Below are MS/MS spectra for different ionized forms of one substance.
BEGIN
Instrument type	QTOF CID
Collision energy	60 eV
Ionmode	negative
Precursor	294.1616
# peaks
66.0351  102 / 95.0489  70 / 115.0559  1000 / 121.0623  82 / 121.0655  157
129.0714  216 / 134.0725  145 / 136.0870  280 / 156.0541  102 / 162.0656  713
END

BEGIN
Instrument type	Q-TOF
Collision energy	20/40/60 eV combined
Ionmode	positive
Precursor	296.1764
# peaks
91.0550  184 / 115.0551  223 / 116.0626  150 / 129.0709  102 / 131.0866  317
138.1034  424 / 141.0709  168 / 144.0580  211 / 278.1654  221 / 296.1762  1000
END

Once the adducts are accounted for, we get 295.1689 from 294.1616 as [M-H]-; 295.1691 from 296.1764 as [M+H]+.
Q: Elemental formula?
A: C18H21N3O
Q: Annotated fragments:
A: from the [M-H]- precursor, 136.0870 C7H10N3-; 134.0725 C7H8N3-; 129.0714 C10H9-; 115.0559 C9H7-; 66.0351 C4H4N-
Q: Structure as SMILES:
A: Cc1ccccc1C1CC1C(=O)Nc1[nH]nc(C2CC2)c1C
